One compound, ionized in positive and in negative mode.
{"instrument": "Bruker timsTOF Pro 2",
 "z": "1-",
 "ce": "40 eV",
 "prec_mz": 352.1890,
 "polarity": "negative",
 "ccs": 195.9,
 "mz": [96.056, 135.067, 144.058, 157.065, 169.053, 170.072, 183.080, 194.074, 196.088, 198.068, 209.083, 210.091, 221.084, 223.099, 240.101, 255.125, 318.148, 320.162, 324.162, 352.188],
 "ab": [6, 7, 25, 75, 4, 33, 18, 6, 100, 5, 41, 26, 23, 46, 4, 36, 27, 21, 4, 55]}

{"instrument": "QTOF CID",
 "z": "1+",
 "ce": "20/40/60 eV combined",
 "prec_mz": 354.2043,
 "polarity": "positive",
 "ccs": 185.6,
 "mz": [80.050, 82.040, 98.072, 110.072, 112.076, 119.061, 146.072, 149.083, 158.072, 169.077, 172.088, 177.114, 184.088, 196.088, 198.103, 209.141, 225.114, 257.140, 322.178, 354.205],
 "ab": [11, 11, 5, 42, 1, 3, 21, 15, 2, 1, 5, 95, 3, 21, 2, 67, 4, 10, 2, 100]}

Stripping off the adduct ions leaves 353.1963 from 352.1890 as [M-H]-, 353.1970 from 354.2043 as [M+H]+.
- Write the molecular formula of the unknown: C18H23N7O
- Major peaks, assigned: from the [M+H]+ precursor, 209.141 C10H17N4O+; 196.088 C12H10N3+; 177.114 C9H13N4+; 146.072 C8H8N3+; 110.072 C5H8N3+
- Can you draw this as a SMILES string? CCn1ncnc1CN1CC(OC)CC1c1nc(-c2cccnc2)c[nH]1
- Identify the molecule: 3-{2-[(2S,4R)-1-[(1-ethyl-1H-1,2,4-triazol-5-yl)methyl]-4-methoxypyrrolidin-2-yl]-1H-imidazol-4-yl}pyridine
